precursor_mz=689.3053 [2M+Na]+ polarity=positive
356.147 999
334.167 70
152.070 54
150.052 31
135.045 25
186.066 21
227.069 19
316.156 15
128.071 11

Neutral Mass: 333.1576
Formula: C18H23NO5
Smiles: CC1(C)Cc2cccc(OCC(=O)N3CCCC(C(=O)O)C3)c2O1
Instrument: Bruker timsTOF Pro 2
Collision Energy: 60 eV
Ccs: 249.1
